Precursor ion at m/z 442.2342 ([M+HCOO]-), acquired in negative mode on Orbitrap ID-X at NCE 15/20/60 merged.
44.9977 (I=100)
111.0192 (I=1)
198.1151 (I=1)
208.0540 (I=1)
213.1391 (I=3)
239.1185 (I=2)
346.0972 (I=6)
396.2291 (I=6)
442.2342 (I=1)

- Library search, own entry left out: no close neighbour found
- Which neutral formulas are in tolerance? C18H32ClN7O (+0.8 ppm), C23H31N3O3 (-1.4 ppm), C18H40ClN3S2 (+2.0 ppm), C15H33ClFN7O2 (-2.1 ppm), C18H34F3N3OS (-3.7 ppm); 23 CHNOPSFCl formulas within 5 ppm
- Composition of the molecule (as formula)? C23H31N3O3
- Annotate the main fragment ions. 396.2291 C23H30N3O3-
- What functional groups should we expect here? amide, benzene ring, morpholine, imidazole
- Structure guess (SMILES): O=C(Cn1c(C2CCCCC2)nc2ccccc21)N1CCOC2(CCOCC2)C1
